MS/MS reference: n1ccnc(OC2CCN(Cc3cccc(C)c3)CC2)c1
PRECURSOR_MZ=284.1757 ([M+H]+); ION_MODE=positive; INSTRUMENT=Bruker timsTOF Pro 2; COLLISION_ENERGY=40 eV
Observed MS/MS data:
77.0397 6 C6H5+
79.0552 7 C6H7+
103.0549 6 C8H7+
105.0706 100 C8H9+
CCS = 174.2
